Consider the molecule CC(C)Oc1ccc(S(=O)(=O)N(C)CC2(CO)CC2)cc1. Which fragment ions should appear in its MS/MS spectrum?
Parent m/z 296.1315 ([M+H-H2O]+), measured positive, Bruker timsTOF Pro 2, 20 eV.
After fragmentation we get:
HIGH, over 30%: 156.996; 199.043
MID, 5 to 30%: 93.034; 109.029; 296.132
LOW, up to 5%: 82.066
